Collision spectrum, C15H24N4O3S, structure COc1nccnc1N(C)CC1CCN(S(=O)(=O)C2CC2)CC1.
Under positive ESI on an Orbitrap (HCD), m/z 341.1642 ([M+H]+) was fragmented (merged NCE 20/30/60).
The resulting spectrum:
41.038 [8%] "C3H5+"
69.069 [6%] "C5H9+"
84.080 [2%] "C5H10N+"
96.080 [5%] "C6H10N+"
98.096 [7%] "C6H12N+"
138.127 [21%]
202.090 [100%] "C9H16NO2S+"
341.164 [18%] "C15H25N4O3S+"
